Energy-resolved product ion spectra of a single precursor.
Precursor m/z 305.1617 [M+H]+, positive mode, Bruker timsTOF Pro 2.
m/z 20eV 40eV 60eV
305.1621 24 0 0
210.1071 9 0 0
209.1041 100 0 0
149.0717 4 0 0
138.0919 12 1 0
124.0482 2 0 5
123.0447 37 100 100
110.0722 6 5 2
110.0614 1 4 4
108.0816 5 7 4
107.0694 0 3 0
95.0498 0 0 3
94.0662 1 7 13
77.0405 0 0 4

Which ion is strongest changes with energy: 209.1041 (C9H13N4O2+) at the low end, 123.0447 (C7H7O2+) at the high end.
- For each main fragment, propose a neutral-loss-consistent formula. 209.1041 C9H13N4O2+, 138.0919 C8H12NO+, 123.0447 C7H7O2+, 94.0662 C6H8N+
- Neutral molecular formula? C15H20N4O3
- Putative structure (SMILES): COC1CN(C(=O)c2oc(C)cc2C)CC1c1cn(C)nn1
